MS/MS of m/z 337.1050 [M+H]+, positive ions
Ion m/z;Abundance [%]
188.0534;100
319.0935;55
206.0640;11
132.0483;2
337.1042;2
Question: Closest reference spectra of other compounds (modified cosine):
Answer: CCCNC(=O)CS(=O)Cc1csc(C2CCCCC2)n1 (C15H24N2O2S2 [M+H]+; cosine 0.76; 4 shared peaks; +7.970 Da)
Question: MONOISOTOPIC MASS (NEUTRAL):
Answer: 336.0966
Question: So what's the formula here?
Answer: C16H20N2O2S2
Question: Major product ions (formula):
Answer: 319.0935 C16H19N2OS2+; 188.0534 C11H10NS+
Question: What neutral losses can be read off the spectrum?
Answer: H2O (water) to 319.0935
Question: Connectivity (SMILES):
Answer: C(=O)(CS(=O)Cc1csc(Cc2ccccc2)n1)NCCC
Question: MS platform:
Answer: Bruker timsTOF Pro 2
Question: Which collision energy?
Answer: 20 eV
Question: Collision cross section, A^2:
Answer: 176.3
